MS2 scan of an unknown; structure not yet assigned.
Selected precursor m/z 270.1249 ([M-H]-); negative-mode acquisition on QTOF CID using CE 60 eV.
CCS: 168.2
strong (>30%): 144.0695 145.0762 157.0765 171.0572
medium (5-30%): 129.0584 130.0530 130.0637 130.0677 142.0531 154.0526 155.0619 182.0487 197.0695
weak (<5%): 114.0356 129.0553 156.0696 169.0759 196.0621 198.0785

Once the [M-H]- adduct is accounted for, M = 270.1249 + 1.0073 = 271.1322 Da.
Within 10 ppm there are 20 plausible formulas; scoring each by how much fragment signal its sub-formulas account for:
C15H17N3O2 +0.4 ppm, 97%
C8H14FN9O +6.1 ppm, 97%
C8H22N3O5P +9.1 ppm, 71%
Equal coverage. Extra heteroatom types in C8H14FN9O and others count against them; C15H17N3O2 stands (+0.4 ppm, RDBE 9).
Breaking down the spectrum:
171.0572 C10H7N2O-, loss of C5H9NO
157.0765 C10H9N2-, loss of C5H7NO2
155.0619 C10H7N2-, loss of C5H9NO2
145.0762 C9H9N2-, loss of C6H7NO2
144.0695 C9H8N2-, loss of C6H8NO2
Substructures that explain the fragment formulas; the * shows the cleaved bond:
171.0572 *C(=O)Nc1ccc2[nH]c(C)cc2c1
145.0762 *Nc1ccc2[nH]c(C)cc2c1
144.0695 *Nc1ccc2[nH]c(C)cc2c1
Verdict: 1-acetyl-N-(2-methyl-1H-indol-5-yl)azetidine-3-carboxamide, formula C15H17N3O2, SMILES CC(=O)N1CC(C(=O)Nc2ccc3[nH]c(C)cc3c2)C1.
